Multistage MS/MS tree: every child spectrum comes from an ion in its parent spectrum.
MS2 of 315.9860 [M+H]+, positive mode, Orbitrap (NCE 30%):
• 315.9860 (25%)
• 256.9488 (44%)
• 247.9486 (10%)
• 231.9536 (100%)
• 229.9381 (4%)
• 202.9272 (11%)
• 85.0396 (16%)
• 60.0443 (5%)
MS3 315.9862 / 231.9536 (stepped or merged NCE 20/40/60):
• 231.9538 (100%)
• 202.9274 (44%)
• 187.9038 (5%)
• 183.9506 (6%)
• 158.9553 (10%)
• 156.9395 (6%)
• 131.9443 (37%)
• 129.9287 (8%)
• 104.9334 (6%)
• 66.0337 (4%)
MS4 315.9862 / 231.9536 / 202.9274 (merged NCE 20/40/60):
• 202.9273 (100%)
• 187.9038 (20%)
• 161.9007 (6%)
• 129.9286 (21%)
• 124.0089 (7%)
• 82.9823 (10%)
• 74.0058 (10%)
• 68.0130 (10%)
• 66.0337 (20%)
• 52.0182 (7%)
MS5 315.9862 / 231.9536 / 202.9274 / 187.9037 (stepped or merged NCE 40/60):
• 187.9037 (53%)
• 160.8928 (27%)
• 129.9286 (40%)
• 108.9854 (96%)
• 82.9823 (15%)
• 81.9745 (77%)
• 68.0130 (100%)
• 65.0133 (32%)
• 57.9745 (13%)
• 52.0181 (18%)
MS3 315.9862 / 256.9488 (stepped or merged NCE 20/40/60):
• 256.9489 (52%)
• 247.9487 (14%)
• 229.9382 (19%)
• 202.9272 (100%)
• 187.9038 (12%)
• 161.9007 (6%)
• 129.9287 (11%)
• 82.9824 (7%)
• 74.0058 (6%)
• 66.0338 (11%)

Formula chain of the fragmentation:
C9H11BrN5OS+, minus C3H4N2O gives C6H7BrN3S+, minus CH3N gives C5H4BrN2S+, minus CH3 gives C4HBrN2S+
Identify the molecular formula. C9H10BrN5OS
Inferred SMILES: CSc1ncc(Br)c(NCc2nnc(C)o2)n1
